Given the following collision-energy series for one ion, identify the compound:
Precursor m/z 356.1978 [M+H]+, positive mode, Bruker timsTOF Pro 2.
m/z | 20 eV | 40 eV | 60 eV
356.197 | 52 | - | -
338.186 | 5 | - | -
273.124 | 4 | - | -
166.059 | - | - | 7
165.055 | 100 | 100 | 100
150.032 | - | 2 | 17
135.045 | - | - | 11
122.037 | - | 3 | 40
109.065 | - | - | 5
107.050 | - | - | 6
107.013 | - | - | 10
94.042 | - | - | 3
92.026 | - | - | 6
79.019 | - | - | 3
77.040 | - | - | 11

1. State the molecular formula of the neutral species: C20H25N3O3
2. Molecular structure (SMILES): c1ccc(CNC2CCN(C(=O)c3ccc(OC)cc3OC)CC2)nc1
3. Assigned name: 1-(2,4-dimethoxybenzoyl)-N-[(pyridin-2-yl)methyl]piperidin-4-amine
